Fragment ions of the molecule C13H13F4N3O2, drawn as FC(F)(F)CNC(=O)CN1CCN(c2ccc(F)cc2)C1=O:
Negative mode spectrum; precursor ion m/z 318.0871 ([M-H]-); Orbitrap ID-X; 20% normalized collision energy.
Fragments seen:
tall (>30%)	318.0881
medium (5-30%)	207.0389	193.0786	181.0233	181.0597	298.0816
short (<5%)	124.0016	187.0330
